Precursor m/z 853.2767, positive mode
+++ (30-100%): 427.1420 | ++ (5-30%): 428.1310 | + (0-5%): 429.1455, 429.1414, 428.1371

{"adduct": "[2M+H]+", "formula": "C21H22N4O4S", "rdbe": "13", "instrument": "Bruker timsTOF Pro 2", "collision_energy": "20 eV"}
